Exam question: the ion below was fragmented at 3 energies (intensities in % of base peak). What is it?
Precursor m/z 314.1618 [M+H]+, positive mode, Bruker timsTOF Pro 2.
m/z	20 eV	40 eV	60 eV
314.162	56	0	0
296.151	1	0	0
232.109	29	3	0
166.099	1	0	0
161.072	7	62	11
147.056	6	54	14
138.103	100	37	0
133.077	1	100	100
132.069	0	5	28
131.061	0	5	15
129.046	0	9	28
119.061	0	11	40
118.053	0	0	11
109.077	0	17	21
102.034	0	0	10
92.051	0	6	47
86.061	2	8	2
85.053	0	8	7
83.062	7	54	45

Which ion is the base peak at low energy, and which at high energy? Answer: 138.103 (C7H12N3+) and 133.077 (C8H9N2+), respectively.
Note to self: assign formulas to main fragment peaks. 232.109 C12H14N3O2+; 161.072 C9H9N2O+; 147.056 C8H7N2O+; 138.103 C7H12N3+; 133.077 C8H9N2+; 132.069 C8H8N2+; 131.061 C8H7N2+; 129.046 C8H5N2+
Which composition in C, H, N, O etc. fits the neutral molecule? C16H19N5O2
Structural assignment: Cc1cnn(CCNCC(=O)N2CC(=O)Nc3ccccc32)c1
Identify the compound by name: 4-(2-{[2-(4-methyl-1H-pyrazol-1-yl)ethyl]amino}acetyl)-1,2,3,4-tetrahydroquinoxalin-2-one
